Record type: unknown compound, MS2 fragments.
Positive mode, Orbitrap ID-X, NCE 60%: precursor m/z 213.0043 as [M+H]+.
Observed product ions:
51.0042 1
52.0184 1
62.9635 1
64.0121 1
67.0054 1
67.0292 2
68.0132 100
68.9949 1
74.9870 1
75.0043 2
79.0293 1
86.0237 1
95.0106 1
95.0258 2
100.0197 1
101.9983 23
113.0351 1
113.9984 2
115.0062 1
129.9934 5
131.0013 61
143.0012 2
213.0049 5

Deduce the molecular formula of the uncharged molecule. C6H4ClF3N2O
Which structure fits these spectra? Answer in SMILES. FC(F)(F)COc1cnnc(Cl)c1
What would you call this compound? 3-Chloro-5-(2,2,2-trifluoroethoxy)pyridazine
